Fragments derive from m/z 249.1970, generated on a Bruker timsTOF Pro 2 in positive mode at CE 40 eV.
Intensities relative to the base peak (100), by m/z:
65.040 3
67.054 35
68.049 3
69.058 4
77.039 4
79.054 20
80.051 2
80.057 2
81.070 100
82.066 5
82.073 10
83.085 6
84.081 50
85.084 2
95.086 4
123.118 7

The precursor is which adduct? [M+H-H2O]+. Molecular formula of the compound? C15H26N2O2. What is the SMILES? O=C(NCC(O)C1CC1)NC1CC1C1CCCCC1.
